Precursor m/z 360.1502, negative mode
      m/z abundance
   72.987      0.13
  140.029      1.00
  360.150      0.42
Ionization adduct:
[M-H]-
What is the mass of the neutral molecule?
361.1572
Possible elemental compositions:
C17H23N5O2S (+0.6 ppm), C12H24ClN9S (+3.0 ppm), C11H28ClN5O4S (+6.7 ppm); 66 CHNOPSFCl formulas within 10 ppm
Molecular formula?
C17H23N5O2S
Major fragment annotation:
140.029 C5H6N3S-
Total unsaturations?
9
Enter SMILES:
COc1ccc(C(CNC(=O)Nc2nnc(C3CC3)s2)N(C)C)cc1
Instrument:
Bruker timsTOF Pro 2
Collision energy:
stepped 20/40/60 eV
Collision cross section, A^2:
196.5
